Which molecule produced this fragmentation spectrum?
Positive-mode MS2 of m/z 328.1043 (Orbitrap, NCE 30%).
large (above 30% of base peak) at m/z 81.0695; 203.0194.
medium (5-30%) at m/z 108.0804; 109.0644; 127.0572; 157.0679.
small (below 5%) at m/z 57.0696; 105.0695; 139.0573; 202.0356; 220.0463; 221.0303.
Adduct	[M+H]+
Precursor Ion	C15H22NO3S2+
Formula	C15H21NO3S2
Groups	amide, sulfonamide, thiophene
Smiles	CC(C)(C)c1ccc(S(=O)(=O)NC(=O)C2CC=CCC2)s1
